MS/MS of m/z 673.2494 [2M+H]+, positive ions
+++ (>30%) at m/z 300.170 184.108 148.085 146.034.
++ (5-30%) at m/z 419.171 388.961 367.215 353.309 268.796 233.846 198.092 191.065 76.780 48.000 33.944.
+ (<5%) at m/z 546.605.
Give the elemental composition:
C18H16N4O3
Major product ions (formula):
146.034 C7H4N3O+
Structural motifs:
amide, methoxy, benzene ring, pyridine, pyrimidine
Compound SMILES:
COc1cccc2c1CCC2NC(=O)c1cc2c(=O)[nH]cnc2cn1
MS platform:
Bruker timsTOF Pro 2
Collision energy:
60 eV
Collision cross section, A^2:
252.8
